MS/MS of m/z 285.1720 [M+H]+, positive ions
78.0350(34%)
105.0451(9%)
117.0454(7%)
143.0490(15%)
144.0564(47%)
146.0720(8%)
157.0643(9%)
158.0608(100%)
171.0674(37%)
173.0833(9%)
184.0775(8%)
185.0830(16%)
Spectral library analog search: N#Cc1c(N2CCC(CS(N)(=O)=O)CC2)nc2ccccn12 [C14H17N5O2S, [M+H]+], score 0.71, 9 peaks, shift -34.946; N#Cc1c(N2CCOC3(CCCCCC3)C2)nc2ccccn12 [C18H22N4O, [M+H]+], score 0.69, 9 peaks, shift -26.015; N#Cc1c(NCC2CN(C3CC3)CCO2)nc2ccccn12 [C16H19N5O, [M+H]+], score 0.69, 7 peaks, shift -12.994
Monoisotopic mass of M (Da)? 284.1637
State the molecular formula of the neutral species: C16H20N4O
Top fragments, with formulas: 185.0830 C10H9N4+, 171.0674 C9H7N4+, 144.0564 C8H6N3+
Elucidated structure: CN(CCC1CCOCC1)c1nc2ccccn2c1C#N
Which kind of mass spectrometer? Bruker timsTOF Pro 2
Energy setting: 60 eV
